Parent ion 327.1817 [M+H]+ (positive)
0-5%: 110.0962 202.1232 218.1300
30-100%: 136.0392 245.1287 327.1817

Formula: C18H22N4O2
Fragments: 245.1287 C14H17N2O2+, 136.0392 C7H6NO2+, 110.0962 C7H12N+
Rdbe: 10
Groups: amide, methoxy, pyridine, piperidine, pyrrolidine, pyrazole
Smiles: COc1ncccc1C(=O)N1C2CCC1CC(n1cc(C)cn1)C2
Instrument: Orbitrap ID-X
Collision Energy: 20% (normalized)
